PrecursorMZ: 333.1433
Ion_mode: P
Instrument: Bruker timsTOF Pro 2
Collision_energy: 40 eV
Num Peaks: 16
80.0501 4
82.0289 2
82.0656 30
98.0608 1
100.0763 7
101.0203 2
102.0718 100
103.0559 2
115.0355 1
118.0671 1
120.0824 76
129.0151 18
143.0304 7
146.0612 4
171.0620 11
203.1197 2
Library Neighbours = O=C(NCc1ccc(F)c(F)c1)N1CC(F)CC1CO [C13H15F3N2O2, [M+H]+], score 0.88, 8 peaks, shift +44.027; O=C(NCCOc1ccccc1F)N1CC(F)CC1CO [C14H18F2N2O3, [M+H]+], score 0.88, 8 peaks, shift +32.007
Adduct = [M+H]+
Candidate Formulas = C15H19F3N2O3 (+3.8 ppm), C21H20N2S (+3.9 ppm), C11H18F2N8S (+5.1 ppm), C10H17F5N6O (-7.2 ppm), C15H25O6P (-8.6 ppm); 62 CHNOPSFCl formulas within 10 ppm
Formula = C15H19F3N2O3
Smiles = CC(COc1ccc(F)cc1F)NC(=O)N1CC(F)CC1CO
